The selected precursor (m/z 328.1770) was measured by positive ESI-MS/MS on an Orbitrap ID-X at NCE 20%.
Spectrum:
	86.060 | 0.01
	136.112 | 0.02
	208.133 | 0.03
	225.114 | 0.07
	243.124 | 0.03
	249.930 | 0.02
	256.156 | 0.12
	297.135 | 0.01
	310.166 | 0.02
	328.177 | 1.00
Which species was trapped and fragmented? [M+H]+. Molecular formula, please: C17H21N5O2. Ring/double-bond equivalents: 10. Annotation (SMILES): C12CCC(CC3(C1)CN(C)C(=O)C(C)O3)N2c1nccnc1C#N. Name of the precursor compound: 3-{4',6'-dimethyl-5'-oxo-8-azaspiro[bicyclo[3.2.1]octane-3,2'-morpholin]-8-yl}pyrazine-2-carbonitrile.
